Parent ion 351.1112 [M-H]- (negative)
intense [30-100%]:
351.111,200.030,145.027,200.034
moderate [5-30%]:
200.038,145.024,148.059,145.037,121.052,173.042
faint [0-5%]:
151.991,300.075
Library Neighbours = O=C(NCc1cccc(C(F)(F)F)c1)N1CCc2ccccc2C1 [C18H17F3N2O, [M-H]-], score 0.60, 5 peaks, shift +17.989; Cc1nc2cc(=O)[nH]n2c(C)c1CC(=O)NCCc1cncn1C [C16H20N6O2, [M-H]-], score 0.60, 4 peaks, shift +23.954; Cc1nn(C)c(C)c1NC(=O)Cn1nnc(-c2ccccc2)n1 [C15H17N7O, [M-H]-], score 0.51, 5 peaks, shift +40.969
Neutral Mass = 352.1199
Formula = C18H16F4N2O
Groups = urea, benzene ring, trifluoromethyl, aryl fluoride
Smiles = O=C(NCc1cccc(C(F)(F)F)c1)N1CCc2c(F)cccc2C1
Instrument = Bruker timsTOF Pro 2
Collision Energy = 20/40/60 eV combined
Ccs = 181.3
